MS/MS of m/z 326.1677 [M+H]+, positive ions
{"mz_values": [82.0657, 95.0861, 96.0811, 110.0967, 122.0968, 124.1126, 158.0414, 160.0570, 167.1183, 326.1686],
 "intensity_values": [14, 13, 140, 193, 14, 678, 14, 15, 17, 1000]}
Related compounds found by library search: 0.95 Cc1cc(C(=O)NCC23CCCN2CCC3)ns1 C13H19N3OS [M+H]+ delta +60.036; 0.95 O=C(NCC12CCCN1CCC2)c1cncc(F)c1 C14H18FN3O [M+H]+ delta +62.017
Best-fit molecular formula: C16H21F2N3O2
Product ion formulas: 124.1126 C8H14N+; 110.0967 C7H12N+; 96.0811 C6H10N+
double_bond_equivalents: 7
Write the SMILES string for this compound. O=C(NCC12CCCN1CCC2)c1cc(OCC(F)F)ccn1
MS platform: Bruker timsTOF Pro 2
Which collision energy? 20/40/60 eV combined
CCS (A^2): 178.6
